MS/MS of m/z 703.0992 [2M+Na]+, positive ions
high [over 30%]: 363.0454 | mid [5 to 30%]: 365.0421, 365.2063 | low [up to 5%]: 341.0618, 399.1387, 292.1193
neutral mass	340.0551
formula	C14H16N2O4S2
instrument	Bruker timsTOF Pro 2
collision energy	20 eV
ccs	262.2
